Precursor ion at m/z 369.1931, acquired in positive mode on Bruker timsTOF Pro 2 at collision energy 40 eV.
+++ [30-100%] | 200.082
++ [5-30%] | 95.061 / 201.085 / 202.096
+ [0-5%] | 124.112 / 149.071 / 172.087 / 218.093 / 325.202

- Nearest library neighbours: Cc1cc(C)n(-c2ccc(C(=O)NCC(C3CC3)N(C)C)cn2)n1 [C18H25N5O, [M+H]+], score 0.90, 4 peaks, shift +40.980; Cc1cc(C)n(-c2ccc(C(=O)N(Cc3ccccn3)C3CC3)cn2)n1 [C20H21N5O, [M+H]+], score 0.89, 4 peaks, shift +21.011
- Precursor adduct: [M+H]+
- Monoisotopic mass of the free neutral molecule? 368.1848
- Which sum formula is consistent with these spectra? C20H24N4O3
- Calc. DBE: 11
- Key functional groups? carboxylic acid, amide, pyridine, pyrrolidine, pyrazole
- Output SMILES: Cc1cc(C)n(-c2ccc(C(=O)N3C(C(=O)O)CC4CCCCC43)cn2)n1
